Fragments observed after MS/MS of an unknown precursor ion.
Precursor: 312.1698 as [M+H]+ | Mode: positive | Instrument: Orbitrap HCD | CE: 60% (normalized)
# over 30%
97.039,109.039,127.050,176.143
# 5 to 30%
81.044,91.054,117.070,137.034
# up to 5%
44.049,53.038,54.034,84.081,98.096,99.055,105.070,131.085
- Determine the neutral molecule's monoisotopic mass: 311.1634
- Precursor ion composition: C18H22N3O2+
- What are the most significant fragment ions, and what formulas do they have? 176.143 C12H18N+, 109.039 C5H5N2O+, 97.039 C4H5N2O+
- Assign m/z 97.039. C4H5N2O+
- what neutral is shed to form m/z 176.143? C6H4N2O2
- Diagnostic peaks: 91.054 = benzyl/tropylium
- What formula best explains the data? C18H21N3O2
- How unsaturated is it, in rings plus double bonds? 10
- Substructure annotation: amide; benzene ring; piperidine
- Structure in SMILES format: O=C(Cn1ncccc1=O)N1CCC(Cc2ccccc2)CC1
